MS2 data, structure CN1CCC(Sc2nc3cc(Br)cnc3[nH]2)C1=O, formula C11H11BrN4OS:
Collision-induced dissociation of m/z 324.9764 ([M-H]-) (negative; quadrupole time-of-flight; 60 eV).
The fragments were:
**high, > 30 %** 78.918 227.923
**mid, 5–30 %** 147.997 149.005 195.951 226.916
**low, ≤ 5 %** 116.025 168.941
Collision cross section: 164.2
